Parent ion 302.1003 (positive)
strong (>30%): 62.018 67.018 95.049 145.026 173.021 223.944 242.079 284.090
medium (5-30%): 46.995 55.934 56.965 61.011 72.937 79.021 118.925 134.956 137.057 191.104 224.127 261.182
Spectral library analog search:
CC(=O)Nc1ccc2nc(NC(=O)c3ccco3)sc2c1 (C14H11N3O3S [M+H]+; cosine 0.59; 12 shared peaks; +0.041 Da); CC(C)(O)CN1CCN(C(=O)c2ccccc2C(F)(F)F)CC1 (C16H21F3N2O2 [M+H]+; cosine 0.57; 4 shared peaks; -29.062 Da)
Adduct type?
[M+H]+
Exact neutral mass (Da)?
301.0926
Molecular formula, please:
C14H14F3NO3
Annotated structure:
O=C(O)CC1(NC(=O)c2cccc(C(F)(F)F)c2)CCC1
Instrument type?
Orbitrap ID-X, MSn scans merged into one pseudo-MS2
CE:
NCE 15/20/40/60 merged
